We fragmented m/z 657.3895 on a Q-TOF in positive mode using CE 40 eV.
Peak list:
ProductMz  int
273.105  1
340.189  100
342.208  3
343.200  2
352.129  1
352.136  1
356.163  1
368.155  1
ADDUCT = [2M+Na]+
NEUTRAL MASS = 317.1991
FORMULA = C19H27NO3
